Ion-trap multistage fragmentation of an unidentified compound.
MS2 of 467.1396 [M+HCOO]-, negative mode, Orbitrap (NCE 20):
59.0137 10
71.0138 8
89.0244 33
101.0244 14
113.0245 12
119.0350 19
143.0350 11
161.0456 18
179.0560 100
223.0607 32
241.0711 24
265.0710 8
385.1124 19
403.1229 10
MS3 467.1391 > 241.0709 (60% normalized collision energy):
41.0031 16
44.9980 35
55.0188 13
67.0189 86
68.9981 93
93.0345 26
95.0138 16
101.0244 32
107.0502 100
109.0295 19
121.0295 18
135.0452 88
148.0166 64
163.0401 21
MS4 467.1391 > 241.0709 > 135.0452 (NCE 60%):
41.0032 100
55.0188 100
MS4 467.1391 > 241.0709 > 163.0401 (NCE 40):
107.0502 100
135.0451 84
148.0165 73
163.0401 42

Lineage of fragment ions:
C18H27O14- -(C7H14O8)-> C11H13O6- -(C3H6O4)-> C8H7O2-
C18H27O14- -(C7H14O8)-> C11H13O6- -(C2H6O3)-> C9H7O3-
Question: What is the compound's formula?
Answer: C17H26O12
Question: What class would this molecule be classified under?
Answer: Terpene glycosides
Question: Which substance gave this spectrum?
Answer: Lamiide
Question: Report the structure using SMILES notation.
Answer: COC(=O)C1=COC(OC2OC(CO)C(O)C(O)C2O)C2C1(O)CC(O)C2(C)O
